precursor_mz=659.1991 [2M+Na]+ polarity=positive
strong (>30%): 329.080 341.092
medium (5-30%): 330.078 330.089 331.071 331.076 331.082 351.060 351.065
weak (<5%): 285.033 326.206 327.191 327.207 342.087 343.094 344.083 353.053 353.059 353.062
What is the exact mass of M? 318.1038. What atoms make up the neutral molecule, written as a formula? C16H18N2O3S. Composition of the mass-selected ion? C32H36N4NaO6S2+. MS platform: Bruker timsTOF Pro 2. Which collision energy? 20 eV. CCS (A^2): 252.3.
